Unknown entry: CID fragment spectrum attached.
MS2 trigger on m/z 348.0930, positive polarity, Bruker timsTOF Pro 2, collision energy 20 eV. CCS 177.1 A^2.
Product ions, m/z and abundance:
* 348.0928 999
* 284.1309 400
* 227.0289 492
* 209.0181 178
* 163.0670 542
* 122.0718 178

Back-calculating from [M+H]+, 348.0930 - 1.0073 yields a neutral mass of 347.0857 Da.
Mass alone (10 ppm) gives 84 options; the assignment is C15H14FN5O2S, error +1.4 ppm, RDBE 11.
Breaking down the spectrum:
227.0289 C9H8FN2O2S+, loss of C6H7N3
209.0181 C9H6FN2OS+, loss of C6H9N3O
163.0670 C9H8FN2+, loss of C6H7N3O2S
122.0718 C6H8N3+, loss of C9H7FN2O2S
Explained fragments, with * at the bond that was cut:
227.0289 *S(=O)(=O)c1nccn1-c1cccc(F)c1
163.0670 *c1nccn1-c1cccc(F)c1
122.0718 *Cc1nc(C2CC2)n[nH]1
Compound: O=S(=O)(Cc1nc(C2CC2)n[nH]1)c1nccn1-c1cccc(F)c1; Formula: C15H14FN5O2S
